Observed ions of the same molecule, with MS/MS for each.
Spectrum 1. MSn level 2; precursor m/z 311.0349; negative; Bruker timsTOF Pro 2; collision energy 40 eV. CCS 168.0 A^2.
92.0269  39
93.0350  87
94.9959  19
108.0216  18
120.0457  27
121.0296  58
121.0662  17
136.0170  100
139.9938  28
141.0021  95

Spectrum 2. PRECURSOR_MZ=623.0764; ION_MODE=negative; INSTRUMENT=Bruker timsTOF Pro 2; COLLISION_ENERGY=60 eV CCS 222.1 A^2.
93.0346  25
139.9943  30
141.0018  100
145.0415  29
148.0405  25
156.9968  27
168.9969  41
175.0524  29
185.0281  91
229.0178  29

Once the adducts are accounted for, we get 312.0422 from 311.0349 as [M-H]-, 312.0418 from 623.0764 as [2M-H]-.
formula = C12H12N2O6S
fragments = from the [2M-H]- precursor, 229.0178 C9H9O5S-, 185.0281 C8H9O3S-, 168.9969 C7H5O3S-, 156.9968 C6H5O3S-, 141.0018 C6H5O2S-
smiles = CCOc1ccc(S(=O)(=O)Nc2cnoc2)cc1C(=O)O
